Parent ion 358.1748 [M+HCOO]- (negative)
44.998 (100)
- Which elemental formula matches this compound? C14H19N9
- Structure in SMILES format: C(Cn1ccnn1)N(C)C1CN(c2ccc3nnc(C)n3n2)C1
- Instrument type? Orbitrap ID-X
- Energy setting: NCE 60
